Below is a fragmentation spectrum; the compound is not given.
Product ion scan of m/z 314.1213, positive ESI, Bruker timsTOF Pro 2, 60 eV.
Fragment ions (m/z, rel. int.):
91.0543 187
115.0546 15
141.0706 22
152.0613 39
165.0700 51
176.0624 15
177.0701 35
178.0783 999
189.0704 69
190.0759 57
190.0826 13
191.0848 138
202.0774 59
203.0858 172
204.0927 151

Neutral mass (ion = [M+H]+): 314.1213 - 1.0073 = 313.1140 Da.
Formula: C18H19NO2S, +1.2 ppm, RDBE 10 (one of 42 candidates at 10 ppm).
Diagnostic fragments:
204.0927 C16H12+, loss of C2H8NO2S
203.0858 C16H11+, loss of C2H9NO2S
191.0848 C15H11+, loss of C3H9NO2S
178.0783 C14H10+, loss of C4H10NO2S
91.0543 C7H7+, loss of C11H13NO2S; benzyl/tropylium
Portions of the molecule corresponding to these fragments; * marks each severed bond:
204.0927 *C1CC2c3ccccc3C1c1ccccc12
203.0858 *C1CC2c3ccccc3C1c1ccccc12
191.0848 *CC1c2ccccc2C(*)c2ccccc21
178.0783 *C1c2ccccc2C(*)c2ccccc21
Verdict: CS(=O)(=O)NCC1CC2c3ccccc3C1c1ccccc12 (formula C18H19NO2S).
